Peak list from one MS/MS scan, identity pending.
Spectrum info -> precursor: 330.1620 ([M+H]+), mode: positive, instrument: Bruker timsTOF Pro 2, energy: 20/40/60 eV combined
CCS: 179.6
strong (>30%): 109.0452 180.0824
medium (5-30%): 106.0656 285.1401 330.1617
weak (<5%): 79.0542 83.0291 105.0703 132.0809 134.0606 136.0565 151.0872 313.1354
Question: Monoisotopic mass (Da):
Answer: 329.1540
Question: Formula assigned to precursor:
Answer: C18H21FN3O2+
Question: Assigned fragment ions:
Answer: 285.1401 C17H18FN2O+, 180.0824 C10H11FNO+, 136.0565 C8H7FN+, 109.0452 C7H6F+, 106.0656 C7H8N+, 79.0542 C6H7+
Question: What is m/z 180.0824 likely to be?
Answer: C10H11FNO+
Question: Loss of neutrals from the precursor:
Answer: CH3NO (formamide (or NH3 + CO)) to 285.1401
Question: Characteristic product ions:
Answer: 109.0452 = fluorobenzyl
Question: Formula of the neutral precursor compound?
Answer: C18H20FN3O2
Question: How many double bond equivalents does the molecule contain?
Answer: 10
Question: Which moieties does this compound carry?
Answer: amide; secondary amine; benzene ring; aryl fluoride
Question: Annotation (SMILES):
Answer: NC(=O)C(NCCNC(=O)Cc1cccc(F)c1)c1ccccc1
